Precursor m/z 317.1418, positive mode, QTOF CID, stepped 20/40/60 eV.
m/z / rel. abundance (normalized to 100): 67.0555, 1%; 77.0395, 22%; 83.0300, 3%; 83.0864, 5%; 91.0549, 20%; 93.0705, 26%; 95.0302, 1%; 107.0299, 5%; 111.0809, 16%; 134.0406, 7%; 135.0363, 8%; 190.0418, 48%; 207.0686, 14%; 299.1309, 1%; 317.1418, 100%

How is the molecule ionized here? [M+H]+. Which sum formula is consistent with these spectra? C16H17FN4O2. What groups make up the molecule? amide, benzene ring, aryl fluoride. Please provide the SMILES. C1CCC2(NC(=O)c3cnn(-c4ccc(F)cc4)n3)CCOC12.
